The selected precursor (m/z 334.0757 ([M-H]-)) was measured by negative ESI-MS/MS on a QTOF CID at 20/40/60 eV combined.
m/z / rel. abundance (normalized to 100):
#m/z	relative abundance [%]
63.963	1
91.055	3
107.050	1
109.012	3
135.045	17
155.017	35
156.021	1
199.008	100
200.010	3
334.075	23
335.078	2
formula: C16H17NO5S
groups: carboxylic acid, phenol, aniline nitrogen, sulfonamide, benzene ring
name: 5-[(5-ethyl-2-hydroxyphenyl)sulfamoyl]-2-methylbenzoic acid
smiles: O=C(O)c1cc(S(=O)(=O)Nc2cc(CC)ccc2O)ccc1C
